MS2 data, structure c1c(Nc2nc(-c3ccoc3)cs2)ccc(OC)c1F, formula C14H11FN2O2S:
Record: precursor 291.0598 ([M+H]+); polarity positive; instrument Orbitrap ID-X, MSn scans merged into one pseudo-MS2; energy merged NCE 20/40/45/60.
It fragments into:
44.9793 ... 122; 53.0385 ... 183; 80.0491 ... 74; 97.0105 ... 432; 110.0058 ... 56; 112.0214 ... 307; 137.0166 ... 281 (C6H5N2S+); 140.0163 ... 257; 140.0504 ... 134 (C7H7FNO+); 247.0335 ... 157 (C12H8FN2OS+); 262.0570 ... 61 (C13H11FN2OS+); 291.0600 ... 1000 (C14H12FN2O2S+)
